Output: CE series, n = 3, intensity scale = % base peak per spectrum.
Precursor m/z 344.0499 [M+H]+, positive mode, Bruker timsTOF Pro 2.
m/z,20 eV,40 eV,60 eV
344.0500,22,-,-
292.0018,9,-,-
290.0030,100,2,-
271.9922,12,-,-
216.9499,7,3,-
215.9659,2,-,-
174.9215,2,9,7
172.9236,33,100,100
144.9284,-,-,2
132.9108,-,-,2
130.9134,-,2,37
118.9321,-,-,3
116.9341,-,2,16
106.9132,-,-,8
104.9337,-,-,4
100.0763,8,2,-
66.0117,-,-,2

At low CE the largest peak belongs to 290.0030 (C10H13BrNO4+); by high CE, 172.9236 (C5H2BrO2+) is largest.
1. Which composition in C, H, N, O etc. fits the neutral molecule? C14H18BrNO4
2. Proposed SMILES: o1ccc(C(=O)N2CCOC(COCC3CC3)C2)c1Br
